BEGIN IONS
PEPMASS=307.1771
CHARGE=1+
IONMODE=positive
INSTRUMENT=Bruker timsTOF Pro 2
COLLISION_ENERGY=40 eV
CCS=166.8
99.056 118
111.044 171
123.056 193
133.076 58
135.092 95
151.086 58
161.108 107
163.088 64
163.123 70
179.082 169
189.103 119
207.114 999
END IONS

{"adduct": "[M+H]+", "formula": "C15H22N4O3", "name": "4-[(2R,3R)-2-(1-ethyl-1H-imidazol-2-yl)oxane-3-carbonyl]piperazin-2-one", "smiles": "CCn1ccnc1C1OCCCC1C(=O)N1CCNC(=O)C1"}
